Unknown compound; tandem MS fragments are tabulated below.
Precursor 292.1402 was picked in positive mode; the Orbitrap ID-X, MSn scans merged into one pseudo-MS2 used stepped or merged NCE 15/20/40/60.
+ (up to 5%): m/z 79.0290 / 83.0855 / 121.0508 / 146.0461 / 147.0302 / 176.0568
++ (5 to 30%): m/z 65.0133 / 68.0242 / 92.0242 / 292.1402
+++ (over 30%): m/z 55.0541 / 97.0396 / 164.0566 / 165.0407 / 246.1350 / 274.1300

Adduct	[M+H]+
Neutral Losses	H2O (water) to 274.1300; CH2O2 (formic acid (or H2O + CO)) to 246.1350
Formula	C13H17N5O3
Smiles	CCC(CC)(CNC(=O)c1nc2ncccn2n1)C(=O)O
